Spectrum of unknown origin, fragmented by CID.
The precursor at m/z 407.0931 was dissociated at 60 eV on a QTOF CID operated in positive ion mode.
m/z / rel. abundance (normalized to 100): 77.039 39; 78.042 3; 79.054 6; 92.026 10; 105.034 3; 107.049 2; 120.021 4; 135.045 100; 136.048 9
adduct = [M+H]+
formula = C20H20Cl2N2O3
smiles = COc1ccccc1C(=O)N1CCCN(C(=O)c2cc(Cl)cc(Cl)c2)CC1
